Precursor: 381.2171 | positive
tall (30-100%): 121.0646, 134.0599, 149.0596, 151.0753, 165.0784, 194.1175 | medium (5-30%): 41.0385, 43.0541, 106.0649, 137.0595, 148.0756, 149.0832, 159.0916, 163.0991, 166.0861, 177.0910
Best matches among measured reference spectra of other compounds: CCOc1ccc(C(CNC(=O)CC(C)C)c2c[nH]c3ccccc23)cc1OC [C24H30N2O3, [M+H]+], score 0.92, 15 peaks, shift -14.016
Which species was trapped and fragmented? [M+H]+
Empirical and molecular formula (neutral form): C23H28N2O3
Product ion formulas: 194.1175 C11H16NO2+, 163.0991 C10H13NO+, 151.0753 C9H11O2+, 149.0596 C9H9O2+, 121.0646 C8H9O+
Present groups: amide, methoxy, benzene ring, indole
Translate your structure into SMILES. CCOc1ccc(C(CNC(=O)C(C)C)c2c[nH]c3ccccc23)cc1OC
MS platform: Orbitrap ID-X
Which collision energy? 60% (normalized)
